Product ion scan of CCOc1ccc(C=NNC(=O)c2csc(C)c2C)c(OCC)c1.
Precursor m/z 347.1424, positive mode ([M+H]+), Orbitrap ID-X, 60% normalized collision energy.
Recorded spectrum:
strong (>30%): 139.0211 [C7H7OS+] 136.0391
medium (5-30%): 164.0706 [C9H10NO2+] 113.0417 [C6H9S+] 81.0332 123.0438 109.0281 111.0261 [C6H7S+] 135.0313 168.0805 137.0595 [C8H9O2+]
weak (<5%): 109.0645 [C7H9O+] 127.0388 137.0470 80.0492 58.9947 149.0471 79.0539 138.0371 [C7H8NS+] 179.0456
